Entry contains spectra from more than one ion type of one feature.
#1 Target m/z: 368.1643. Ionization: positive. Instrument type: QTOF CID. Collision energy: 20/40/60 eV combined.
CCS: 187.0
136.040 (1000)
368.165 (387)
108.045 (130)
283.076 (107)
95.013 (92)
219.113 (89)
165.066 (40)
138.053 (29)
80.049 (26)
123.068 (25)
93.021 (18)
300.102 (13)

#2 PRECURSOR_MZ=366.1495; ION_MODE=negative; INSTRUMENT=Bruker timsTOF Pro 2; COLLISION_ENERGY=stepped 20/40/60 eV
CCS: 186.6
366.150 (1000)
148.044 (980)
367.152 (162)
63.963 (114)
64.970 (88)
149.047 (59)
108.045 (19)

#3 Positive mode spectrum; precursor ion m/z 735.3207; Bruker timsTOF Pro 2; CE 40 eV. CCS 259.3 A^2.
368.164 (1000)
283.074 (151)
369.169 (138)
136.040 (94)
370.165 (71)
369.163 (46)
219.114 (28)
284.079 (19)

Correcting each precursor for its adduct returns 367.1570 from 368.1643 as [M+H]+; 367.1568 from 366.1495 as [M-H]-; 367.1567 from 735.3207 as [2M+H]+.
{"formula": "C17H25N3O4S", "fragments": "from the [M-H]- precursor, 148.044 C5H10NO2S-, 64.970 HO2S-, 63.963 O2S-", "name": "N-cyclopentyl-1-(6-methoxypyridine-3-carbonyl)piperidine-3-sulfonamide", "smiles": "COc1ccc(C(=O)N2CCCC(S(=O)(=O)NC3CCCC3)C2)cn1"}
